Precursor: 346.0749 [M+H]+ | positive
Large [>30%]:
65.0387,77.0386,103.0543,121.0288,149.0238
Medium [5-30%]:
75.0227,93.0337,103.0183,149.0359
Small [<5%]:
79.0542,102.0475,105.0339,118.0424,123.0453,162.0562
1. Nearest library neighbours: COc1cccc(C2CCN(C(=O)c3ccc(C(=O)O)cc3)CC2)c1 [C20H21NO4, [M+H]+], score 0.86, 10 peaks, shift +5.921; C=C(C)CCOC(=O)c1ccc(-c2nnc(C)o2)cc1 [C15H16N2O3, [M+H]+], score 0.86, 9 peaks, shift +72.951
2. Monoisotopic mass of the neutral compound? 345.0671
3. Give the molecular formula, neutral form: C17H15NO5S
4. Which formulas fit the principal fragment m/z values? 149.0238 C8H5O3+, 121.0288 C7H5O2+, 103.0543 C8H7+, 103.0183 C7H3O+, 93.0337 C6H5O+, 79.0542 C6H7+, 77.0386 C6H5+, 75.0227 C6H3+
5. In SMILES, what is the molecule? CN(C(=O)c1ccc(C(=O)O)cc1)C1CS(=O)(=O)c2ccccc21
6. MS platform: Bruker timsTOF Pro 2
7. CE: 60 eV
8. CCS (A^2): 177.6
